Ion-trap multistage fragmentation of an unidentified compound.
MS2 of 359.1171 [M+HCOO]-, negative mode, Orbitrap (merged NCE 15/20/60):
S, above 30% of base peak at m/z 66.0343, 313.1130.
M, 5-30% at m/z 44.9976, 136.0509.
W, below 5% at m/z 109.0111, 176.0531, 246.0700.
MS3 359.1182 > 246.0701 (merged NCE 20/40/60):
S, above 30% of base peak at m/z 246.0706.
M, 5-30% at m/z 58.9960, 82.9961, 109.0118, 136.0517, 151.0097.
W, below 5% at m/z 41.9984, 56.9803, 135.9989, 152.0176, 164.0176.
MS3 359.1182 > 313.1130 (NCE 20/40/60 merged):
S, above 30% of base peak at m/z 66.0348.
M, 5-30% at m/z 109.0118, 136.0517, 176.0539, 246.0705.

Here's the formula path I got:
C17H19N4O3S- -(C5H7NO2)-> C12H12N3OS-
C17H19N4O3S- -(CH2O2)-> C16H17N4OS-
Top-ranked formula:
C16H18N4OS
Assigned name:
EiM08-39301
Identify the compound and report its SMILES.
Cc1n[nH]c(C)c1NC(=O)CC(c1ccsc1)n1cccc1
